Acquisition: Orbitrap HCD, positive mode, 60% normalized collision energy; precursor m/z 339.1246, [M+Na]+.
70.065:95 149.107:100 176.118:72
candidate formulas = C16H20N4OS (-1.3 ppm), C10H19F3N4O4 (-1.5 ppm), C11H24O10 (-5.0 ppm); 22 CHNOPSFCl formulas within 5 ppm
formula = C16H20N4OS
precursor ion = C16H20N4NaOS+
rdbe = 9
groups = lactam; tertiary amine; aniline nitrogen; benzene ring; thiazole
smiles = CN1CCC(N(C)Cc2csc(Nc3ccccc3)n2)C1=O
name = 1-methyl-3-[methyl({[2-(phenylamino)-1,3-thiazol-4-yl]methyl})amino]pyrrolidin-2-one
